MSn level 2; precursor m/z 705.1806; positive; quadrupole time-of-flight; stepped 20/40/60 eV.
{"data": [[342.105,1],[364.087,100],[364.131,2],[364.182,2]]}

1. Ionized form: [2M+Na]+
2. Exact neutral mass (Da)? 341.0965
3. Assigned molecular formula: C15H20ClN3O2S
